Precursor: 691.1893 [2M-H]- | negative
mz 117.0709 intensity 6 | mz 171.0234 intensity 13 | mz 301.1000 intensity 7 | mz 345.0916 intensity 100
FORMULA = C17H18N2O4S
FRAGMENTS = 345.0916 C17H17N2O4S-, 171.0234 C6H7N2O2S-, 117.0709 C9H9-
GROUPS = carboxylic acid, amide, methoxy, benzene ring, pyrrolidine, thiazole
NAME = rac-(3R,4R)-1-[2-(methoxymethyl)-1,3-thiazole-4-carbonyl]-4-phenylpyrrolidine-3-carboxylic acid
SMILES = COCc1nc(C(=O)N2CC(C(=O)O)C(c3ccccc3)C2)cs1
INSTRUMENT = Bruker timsTOF Pro 2
COLLISION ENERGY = 40 eV
CCS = 253.6
